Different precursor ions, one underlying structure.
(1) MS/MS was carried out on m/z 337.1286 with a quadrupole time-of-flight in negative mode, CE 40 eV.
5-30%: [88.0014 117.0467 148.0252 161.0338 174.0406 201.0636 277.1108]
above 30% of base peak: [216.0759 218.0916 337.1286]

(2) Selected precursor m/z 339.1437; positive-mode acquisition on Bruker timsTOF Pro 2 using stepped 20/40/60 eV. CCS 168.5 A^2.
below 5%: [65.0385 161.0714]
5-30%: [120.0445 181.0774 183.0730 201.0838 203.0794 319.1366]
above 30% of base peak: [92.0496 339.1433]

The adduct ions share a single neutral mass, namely 338.1359 from 337.1286 as [M-H]-; 338.1364 from 339.1437 as [M+H]+.
- Predicted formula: C16H17F3N4O
- Peak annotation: from the [M+H]+ precursor, 319.1366 C16H17F2N4O+; 203.0794 C9H10F3N2+; 183.0730 C9H9F2N2+; 120.0445 C7H6NO+; 92.0496 C6H6N+
- Propose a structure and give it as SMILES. O=C(c1ncccc1C)N1CCCC(c2ncc(C(F)(F)F)[nH]2)C1
